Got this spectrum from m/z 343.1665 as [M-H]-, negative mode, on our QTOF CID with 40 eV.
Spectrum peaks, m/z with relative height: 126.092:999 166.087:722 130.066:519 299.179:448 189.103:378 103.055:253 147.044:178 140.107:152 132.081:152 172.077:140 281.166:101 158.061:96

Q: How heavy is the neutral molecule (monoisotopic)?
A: 344.1736
Q: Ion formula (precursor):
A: C19H23N2O4-
Q: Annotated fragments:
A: 299.179 C18H23N2O2-; 189.103 C11H13N2O-; 166.087 C9H12NO2-; 130.066 C9H8N-; 126.092 C7H12NO-
Q: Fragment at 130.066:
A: C9H8N-
Q: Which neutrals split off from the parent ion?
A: CO2 (carbon dioxide) to 299.179
Q: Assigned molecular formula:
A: C19H24N2O4
Q: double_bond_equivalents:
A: 9
Q: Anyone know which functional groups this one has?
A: carboxylic acid, amide, lactam, benzene ring
Q: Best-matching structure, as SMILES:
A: O=C(O)c1cccc2c1CN(C(=O)CN1CCCCCCC1=O)CC2
